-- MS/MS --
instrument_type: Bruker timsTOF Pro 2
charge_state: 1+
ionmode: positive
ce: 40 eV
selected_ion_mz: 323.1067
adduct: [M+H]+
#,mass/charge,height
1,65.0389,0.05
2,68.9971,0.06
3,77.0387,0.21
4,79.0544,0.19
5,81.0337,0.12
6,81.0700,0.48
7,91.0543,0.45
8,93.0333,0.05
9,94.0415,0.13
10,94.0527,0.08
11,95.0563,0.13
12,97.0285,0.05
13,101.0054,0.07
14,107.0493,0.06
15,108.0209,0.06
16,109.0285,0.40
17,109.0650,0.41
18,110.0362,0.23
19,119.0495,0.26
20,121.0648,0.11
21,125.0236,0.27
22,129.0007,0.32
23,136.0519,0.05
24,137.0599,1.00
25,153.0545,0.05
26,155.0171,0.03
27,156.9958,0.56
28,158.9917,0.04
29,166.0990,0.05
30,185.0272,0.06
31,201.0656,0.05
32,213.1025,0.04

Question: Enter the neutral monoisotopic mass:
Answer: 322.0987
Question: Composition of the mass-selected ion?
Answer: C15H19N2O4S+
Question: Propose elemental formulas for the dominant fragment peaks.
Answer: 137.0599 C8H9O2+; 109.0650 C7H9O+; 91.0543 C7H7+
Question: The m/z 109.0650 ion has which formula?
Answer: C7H9O+
Question: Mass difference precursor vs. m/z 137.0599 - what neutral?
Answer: C7H10N2O2S
Question: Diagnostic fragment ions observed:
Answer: 77.0387 = phenyl
Question: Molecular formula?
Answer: C15H18N2O4S
Question: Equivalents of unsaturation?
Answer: 8
Question: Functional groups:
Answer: aniline nitrogen; sulfonamide; benzene ring; pyridine
Question: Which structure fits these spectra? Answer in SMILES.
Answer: CCOc1ccc(OCC)c(S(=O)(=O)Nc2ccccn2)c1
